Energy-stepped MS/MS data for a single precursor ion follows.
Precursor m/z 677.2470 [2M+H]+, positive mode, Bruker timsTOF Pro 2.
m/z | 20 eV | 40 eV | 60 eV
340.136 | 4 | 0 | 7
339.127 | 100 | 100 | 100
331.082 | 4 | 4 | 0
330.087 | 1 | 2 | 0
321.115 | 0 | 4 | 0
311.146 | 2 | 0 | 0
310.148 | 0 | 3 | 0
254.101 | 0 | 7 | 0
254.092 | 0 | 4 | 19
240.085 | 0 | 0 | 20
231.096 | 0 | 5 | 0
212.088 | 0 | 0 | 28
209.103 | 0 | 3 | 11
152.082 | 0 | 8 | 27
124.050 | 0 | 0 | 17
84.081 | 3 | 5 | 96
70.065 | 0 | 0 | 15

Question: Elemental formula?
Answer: C15H16F2N4O3
Question: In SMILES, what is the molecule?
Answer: O=C(COc1cc(F)cc(F)c1)N1CCCCC1c1nc(=O)[nH][nH]1
